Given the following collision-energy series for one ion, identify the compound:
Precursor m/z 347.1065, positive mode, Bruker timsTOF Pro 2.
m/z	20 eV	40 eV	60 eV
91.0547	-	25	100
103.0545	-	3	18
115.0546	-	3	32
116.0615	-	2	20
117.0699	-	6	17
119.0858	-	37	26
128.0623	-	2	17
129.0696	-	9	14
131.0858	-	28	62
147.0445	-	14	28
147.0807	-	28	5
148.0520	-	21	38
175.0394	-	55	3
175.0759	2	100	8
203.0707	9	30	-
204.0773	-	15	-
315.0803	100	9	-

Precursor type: [M+H]+. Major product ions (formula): 315.0803 C16H15N2O3S+; 204.0773 C12H12O3+; 203.0707 C12H11O3+; 175.0759 C11H11O2+; 175.0394 C10H7O3+; 148.0520 C9H8O2+; 147.0807 C10H11O+; 147.0445 C9H7O2+. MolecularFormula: C17H18N2O4S. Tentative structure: CCCc1cc(=O)oc2cc(Oc3nc(C(C)OC)ns3)ccc12.
